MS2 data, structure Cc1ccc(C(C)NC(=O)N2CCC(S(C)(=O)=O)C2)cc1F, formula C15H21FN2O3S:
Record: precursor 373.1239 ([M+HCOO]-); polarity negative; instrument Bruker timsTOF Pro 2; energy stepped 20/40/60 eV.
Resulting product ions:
Big peaks: 78.9862 [CH3O2S-]	327.1185 [C15H20FN2O3S-]
Mid-size peaks: 63.9631 [O2S-]	195.0937 [C10H12FN2O-]
Small peaks: 148.0427 [C5H10NO2S-]
Ion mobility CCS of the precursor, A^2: 188.5
